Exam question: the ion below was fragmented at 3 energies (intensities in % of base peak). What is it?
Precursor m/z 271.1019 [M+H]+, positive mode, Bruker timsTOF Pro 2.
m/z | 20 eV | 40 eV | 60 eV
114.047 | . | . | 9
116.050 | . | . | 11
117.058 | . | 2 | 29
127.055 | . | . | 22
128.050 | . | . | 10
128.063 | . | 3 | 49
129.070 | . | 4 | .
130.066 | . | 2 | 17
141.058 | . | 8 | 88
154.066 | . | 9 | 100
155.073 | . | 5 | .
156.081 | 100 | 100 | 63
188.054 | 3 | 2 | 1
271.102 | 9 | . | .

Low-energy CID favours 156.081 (C11H10N+), whereas high-energy CID favours 154.066 (C11H8N+).
Which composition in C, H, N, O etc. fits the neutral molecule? C14H14N4S. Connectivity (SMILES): Cc1cc(CSc2nncn2C)c2ncccc2c1.
